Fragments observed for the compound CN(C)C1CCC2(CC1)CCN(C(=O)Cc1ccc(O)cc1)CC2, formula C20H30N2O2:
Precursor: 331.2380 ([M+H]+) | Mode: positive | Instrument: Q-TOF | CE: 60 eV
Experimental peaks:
Big peaks (above 30% of base peak): 107.050 [C7H7O+]
Mid-size peaks (5-30%): 81.070 [C6H9+],77.039 [C6H5+],152.144 [C10H18N+],79.054 [C6H7+],110.097 [C7H12N+]
Small peaks (below 5%): 93.070 [C7H9+],91.055 [C7H7+]
